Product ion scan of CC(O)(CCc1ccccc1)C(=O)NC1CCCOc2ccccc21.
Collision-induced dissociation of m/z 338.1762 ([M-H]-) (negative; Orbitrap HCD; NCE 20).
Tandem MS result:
93.0341 : 8
147.0811 : 47
192.1024 : 6
338.1760 : 100
